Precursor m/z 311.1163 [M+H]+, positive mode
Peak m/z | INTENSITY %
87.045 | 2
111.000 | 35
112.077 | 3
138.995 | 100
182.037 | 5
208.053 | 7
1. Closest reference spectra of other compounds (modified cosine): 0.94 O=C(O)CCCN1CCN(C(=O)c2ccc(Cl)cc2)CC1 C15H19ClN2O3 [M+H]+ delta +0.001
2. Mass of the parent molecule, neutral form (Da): 310.1084
3. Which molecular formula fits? C15H19ClN2O3
4. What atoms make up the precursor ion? C15H20ClN2O3+
5. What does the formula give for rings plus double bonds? 7
6. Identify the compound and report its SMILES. O=C(O)CCCN1CCN(C(=O)c2cccc(Cl)c2)CC1
7. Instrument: Bruker timsTOF Pro 2
8. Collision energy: 40 eV
9. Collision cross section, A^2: 176.9
